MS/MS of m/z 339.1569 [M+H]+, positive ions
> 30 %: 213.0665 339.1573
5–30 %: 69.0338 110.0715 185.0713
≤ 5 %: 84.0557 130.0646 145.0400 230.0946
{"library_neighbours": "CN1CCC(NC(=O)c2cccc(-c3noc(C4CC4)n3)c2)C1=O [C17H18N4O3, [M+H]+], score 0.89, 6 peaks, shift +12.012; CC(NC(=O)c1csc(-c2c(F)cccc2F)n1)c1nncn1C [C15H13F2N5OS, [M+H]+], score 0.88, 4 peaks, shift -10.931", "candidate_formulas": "C17H18N6O2 (+1.5 ppm), C16H23ClN4O2 (-3.9 ppm), C16H28ClFO2S (+4.0 ppm), C22H20F2O (+4.1 ppm); 56 CHNOPSFCl formulas within 10 ppm", "formula": "C17H18N6O2", "fragments": "213.0665 C12H9N2O2+; 185.0713 C11H9N2O+; 110.0715 C5H8N3+", "smiles": "CC(NC(=O)c1cccc(-c2noc(C3CC3)n2)c1)c1ncnn1C", "instrument": "Bruker timsTOF Pro 2", "collision_energy": "stepped 20/40/60 eV", "ccs": "191.3"}
